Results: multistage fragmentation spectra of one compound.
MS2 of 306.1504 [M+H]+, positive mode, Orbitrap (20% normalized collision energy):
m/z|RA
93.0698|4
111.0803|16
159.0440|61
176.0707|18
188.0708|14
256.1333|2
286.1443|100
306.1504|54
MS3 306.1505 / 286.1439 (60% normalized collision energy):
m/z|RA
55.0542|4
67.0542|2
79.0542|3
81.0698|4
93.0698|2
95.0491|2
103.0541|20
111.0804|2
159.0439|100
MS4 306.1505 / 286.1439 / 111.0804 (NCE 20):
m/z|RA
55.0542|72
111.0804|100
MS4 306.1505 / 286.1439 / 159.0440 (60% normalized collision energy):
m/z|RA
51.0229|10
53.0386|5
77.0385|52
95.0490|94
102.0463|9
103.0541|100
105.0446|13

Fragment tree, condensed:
C17H21FNO3+, minus FH gives C17H20NO3+, minus C10H9NO2 gives C7H11O+
C17H21FNO3+, minus FH gives C17H20NO3+, minus C7H13NO gives C10H7O2+
{"formula": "C17H20FNO3", "smiles": "c12cccc(C)c1cc(C(=O)NCC1(CF)CCOCC1)o2"}
